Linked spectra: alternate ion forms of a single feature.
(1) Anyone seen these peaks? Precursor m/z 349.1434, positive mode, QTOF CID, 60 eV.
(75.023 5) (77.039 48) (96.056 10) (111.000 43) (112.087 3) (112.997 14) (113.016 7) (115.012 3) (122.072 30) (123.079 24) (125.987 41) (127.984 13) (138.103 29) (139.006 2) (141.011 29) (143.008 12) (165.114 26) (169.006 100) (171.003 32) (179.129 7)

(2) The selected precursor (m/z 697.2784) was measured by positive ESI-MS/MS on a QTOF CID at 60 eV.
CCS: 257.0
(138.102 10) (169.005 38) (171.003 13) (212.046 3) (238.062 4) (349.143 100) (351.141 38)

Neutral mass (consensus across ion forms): 348.1361 from 349.1434 as [M+H]+; 348.1356 from 697.2784 as [2M+H]+
Q: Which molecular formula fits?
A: C17H21ClN4O2
Q: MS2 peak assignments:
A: from the [2M+H]+ precursor, 349.143 C17H22ClN4O2+, 169.005 C8H6ClO2+, 138.102 C7H12N3+
Q: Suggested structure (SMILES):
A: COc1ccc(C(=O)N2CCn3c(C(C)C)nnc3C2C)cc1Cl
